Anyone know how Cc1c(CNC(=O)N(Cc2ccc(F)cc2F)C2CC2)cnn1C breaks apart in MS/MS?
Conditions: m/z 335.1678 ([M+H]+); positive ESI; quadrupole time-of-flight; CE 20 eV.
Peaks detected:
MAJOR [30-100%]: m/z 335.168 [C17H21F2N4O+], 97.076 [C5H9N2+], 152.082 [C7H10N3O+]
MODERATE [5-30%]: m/z 109.076 [C6H9N2+], 127.036 [C7H5F2+], 184.094 [C10H12F2N+]
MINOR [0-5%]: m/z 210.073 [C11H10F2NO+]
Collision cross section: 178.9
